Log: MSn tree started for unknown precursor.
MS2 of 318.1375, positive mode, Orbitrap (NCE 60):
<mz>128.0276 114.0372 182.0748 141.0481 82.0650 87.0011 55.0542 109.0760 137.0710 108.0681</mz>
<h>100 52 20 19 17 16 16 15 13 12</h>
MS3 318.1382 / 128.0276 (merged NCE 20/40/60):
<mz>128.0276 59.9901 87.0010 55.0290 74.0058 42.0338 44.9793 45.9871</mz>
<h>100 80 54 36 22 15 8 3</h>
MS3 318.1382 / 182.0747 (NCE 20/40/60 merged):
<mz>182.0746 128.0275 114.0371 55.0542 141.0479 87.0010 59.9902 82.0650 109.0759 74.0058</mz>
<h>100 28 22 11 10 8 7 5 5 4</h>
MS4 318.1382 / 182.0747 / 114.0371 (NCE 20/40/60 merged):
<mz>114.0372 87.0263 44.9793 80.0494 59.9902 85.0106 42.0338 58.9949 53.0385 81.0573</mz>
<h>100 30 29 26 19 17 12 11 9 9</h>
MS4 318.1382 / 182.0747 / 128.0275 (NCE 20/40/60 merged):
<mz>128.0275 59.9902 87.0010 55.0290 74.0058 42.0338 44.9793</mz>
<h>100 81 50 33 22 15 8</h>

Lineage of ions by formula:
C15H20N5OS+, minus C11H14N2O gives C4H6N3S+
C15H20N5OS+, minus C7H8N2O gives C8H12N3S+, minus C4H6 gives C4H6N3S+
Adduct: [M+H]+
Formula: C15H19N5OS
Smiles: Cc1nsc(N2CCC(COc3ccc(C4CC4)nn3)C2)n1
